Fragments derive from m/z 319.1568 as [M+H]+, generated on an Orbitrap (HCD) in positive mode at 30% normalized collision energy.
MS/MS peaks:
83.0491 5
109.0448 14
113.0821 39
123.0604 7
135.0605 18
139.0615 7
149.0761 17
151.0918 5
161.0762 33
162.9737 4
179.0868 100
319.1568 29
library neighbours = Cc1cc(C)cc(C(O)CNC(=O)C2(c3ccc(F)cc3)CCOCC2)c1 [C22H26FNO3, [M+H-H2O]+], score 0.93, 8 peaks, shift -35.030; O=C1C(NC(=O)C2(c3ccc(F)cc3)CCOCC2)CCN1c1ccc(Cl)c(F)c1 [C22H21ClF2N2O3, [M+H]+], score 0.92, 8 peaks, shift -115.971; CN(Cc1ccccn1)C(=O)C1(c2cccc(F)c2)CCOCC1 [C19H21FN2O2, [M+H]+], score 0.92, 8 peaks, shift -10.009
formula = C16H19FN4O2
precursor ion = C16H20FN4O2+
smiles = CCn1cnnc1NC(=O)C1(c2cccc(F)c2)CCOCC1
